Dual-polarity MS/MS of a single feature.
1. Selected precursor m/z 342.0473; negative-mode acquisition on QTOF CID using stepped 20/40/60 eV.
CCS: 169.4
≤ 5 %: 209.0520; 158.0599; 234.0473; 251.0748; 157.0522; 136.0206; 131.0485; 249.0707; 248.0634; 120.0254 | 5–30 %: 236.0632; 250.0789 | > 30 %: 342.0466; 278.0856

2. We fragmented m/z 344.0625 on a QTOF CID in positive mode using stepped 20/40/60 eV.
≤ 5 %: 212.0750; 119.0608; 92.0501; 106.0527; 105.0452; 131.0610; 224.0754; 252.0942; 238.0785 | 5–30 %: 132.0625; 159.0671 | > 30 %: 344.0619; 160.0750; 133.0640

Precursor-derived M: 343.0546 from 342.0473 as [M-H]-; 343.0552 from 344.0625 as [M+H]+.
Question: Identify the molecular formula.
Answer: C15H10FN5O2S
Question: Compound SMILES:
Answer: N#Cc1c(F)cccc1S(=O)(=O)Nc1cccc(-c2nnc[nH]2)c1
